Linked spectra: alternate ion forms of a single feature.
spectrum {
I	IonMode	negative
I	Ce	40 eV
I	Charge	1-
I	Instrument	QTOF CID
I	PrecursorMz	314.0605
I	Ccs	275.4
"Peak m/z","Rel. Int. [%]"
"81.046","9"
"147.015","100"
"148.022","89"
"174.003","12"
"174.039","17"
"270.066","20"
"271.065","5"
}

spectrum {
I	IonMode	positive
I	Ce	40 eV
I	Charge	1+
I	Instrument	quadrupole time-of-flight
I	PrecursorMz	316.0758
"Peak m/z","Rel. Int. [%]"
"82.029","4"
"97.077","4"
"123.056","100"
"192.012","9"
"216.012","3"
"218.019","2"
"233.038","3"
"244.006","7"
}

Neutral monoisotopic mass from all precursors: 315.0678 from 314.0605 as [M-H]-; 315.0685 from 316.0758 as [M+H]+.
1. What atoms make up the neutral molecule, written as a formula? C15H13N3O3S
2. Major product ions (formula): from the [M-H]- precursor, 174.003 C9H4NOS-, 148.022 C8H6NS-, 147.015 C8H5NS-, 81.046 C4H5N2-
3. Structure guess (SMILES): c1c(C(=O)O)sc2ccc(NC(=O)c3cnn(C)c3C)cc12
4. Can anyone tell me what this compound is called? 5-(1,5-dimethyl-1H-pyrazole-4-amido)-1-benzothiophene-2-carboxylic acid
